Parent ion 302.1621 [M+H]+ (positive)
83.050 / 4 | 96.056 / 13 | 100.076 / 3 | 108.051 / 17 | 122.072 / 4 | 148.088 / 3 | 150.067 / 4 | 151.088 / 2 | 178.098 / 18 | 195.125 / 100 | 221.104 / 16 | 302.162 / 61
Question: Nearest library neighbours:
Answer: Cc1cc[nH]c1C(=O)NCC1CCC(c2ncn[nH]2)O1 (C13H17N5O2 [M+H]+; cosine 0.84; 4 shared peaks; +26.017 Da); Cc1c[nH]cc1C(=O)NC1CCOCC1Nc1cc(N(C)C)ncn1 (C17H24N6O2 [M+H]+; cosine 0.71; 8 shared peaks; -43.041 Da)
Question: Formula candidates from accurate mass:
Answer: C12H20FN5O3 (-0.6 ppm), C7H21ClFN9O (+2.2 ppm), C15H19N5O2 (+3.2 ppm), C10H17F2N9 (-8.9 ppm), C12H20F5N3 (-9.7 ppm); 22 CHNOPSFCl formulas within 10 ppm
Question: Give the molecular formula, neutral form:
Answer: C15H19N5O2
Question: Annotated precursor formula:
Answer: C15H20N5O2+
Question: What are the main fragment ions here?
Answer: 221.104 C10H13N4O2+; 195.125 C9H15N4O+; 178.098 C9H12N3O+; 150.067 C7H8N3O+; 148.088 C8H10N3+; 122.072 C6H8N3+; 96.056 C4H6N3+; 83.050 C5H7O+
Question: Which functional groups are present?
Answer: amide, pyrimidine
Question: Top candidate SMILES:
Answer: c1c[nH]c(C(=O)NC2CCOCC2Nc2ccncn2)c1C
Question: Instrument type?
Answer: Bruker timsTOF Pro 2
Question: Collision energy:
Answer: 20/40/60 eV combined
Question: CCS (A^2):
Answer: 174.8
